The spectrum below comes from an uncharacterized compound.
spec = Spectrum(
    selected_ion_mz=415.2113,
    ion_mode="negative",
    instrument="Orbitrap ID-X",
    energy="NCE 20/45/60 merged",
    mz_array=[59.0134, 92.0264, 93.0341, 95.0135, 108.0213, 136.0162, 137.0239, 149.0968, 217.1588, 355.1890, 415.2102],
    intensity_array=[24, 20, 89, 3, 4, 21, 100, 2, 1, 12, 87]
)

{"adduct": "[M-H]-", "neutral_mass": "416.2199", "precursor_ion": "C24H31O6-", "fragments": "137.0239 C7H5O3-, 93.0341 C6H5O-, 59.0134 C2H3O2-", "formula": "C24H32O6", "class": "Lipids and lipid-like molecules > Prenol lipids > Sesquiterpenoids", "smiles": "O(C(=O)c1ccc(O)cc1)C1CC(C)=CCC2(C)C(OC(C)=O)CC(O)(C(C)C)C12", "name": "8-Daucene-2,4,6-triol, O-(4-Hydroxybenzoyl), 2-Ac", "reported_from": "Ferula communis"}
